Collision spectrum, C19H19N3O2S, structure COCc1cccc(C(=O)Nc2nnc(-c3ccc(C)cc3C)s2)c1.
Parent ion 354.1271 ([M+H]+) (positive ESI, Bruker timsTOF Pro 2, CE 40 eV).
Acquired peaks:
pic 77.0392 intensité 3;
pic 89.0391 intensité 24;
pic 91.0547 intensité 7;
pic 119.0493 intensité 11;
pic 121.0651 intensité 23;
pic 132.0450 intensité 3;
pic 132.0815 intensité 4;
pic 149.0605 intensité 100;
pic 263.1190 intensité 4
